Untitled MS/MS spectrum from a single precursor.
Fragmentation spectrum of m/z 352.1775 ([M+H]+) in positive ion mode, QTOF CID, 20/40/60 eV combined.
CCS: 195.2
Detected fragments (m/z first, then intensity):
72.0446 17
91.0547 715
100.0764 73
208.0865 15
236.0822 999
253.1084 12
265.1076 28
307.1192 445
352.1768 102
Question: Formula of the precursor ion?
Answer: C19H22N5O2+
Question: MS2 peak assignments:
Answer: 307.1192 C17H15N4O2+, 236.0822 C14H10N3O+, 91.0547 C7H7+
Question: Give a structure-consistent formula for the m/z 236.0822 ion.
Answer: C14H10N3O+
Question: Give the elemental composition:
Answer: C19H21N5O2
Question: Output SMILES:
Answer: CN(C)C(=O)CCNC(=O)c1cnc2c(cnn2Cc2ccccc2)c1
Question: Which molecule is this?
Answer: 3-({1-benzyl-1H-pyrazolo[3,4-b]pyridin-5-yl}formamido)-N,N-dimethylpropanamide
